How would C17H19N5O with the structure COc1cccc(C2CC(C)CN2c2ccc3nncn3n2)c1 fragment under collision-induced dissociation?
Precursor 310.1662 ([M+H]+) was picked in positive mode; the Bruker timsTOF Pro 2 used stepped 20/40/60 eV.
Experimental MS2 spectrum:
Peak m/z	abundance
121.051	327
136.062	36
148.063	85
158.073	40
160.085	35
175.109	38
190.123	39
310.168	999
CCS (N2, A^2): 177.5
